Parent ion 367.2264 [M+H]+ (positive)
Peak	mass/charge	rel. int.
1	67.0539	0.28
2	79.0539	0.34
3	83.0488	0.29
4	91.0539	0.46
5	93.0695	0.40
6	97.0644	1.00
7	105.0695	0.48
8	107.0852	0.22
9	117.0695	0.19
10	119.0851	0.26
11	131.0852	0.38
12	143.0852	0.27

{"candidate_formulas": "C16H34N2O5S (+0.8 ppm), C24H30O3 (-1.0 ppm), C19H33F3OS (-3.5 ppm), C21H31FO4 (-4.1 ppm), C18H35ClO5 (+5.0 ppm); 18 CHNOPSFCl formulas within 5 ppm", "formula": "C24H30O3", "precursor_ion": "C24H31O3+", "fragments": "131.0852 C10H11+, 105.0695 C8H9+, 97.0644 C6H9O+, 93.0695 C7H9+, 91.0539 C7H7+, 83.0488 C5H7O+, 79.0539 C6H7+, 67.0539 C5H7+", "name": "Drospirenone", "smiles": "CC12CCC(=O)C=C1C1CC1C1C2CCC2(C)C1C1CC1C21CCC(=O)O1", "instrument": "Orbitrap ID-X", "collision_energy": "60% (normalized)"}
